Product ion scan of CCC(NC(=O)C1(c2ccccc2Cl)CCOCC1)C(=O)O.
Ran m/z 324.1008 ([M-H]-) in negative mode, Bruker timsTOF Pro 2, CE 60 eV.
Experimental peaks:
{peak(85.028, 0.05) (C4H5O2-); peak(141.071, 0.08) (C11H9-); peak(142.067, 0.10); peak(144.047, 0.09) (C9H6NO-); peak(156.080, 0.10); peak(157.054, 0.19) (C10H7NO-); peak(158.062, 0.02) (C10H8NO-); peak(170.061, 1.00) (C11H8NO-); peak(198.093, 0.07) (C13H12NO-); peak(202.086, 0.30)}
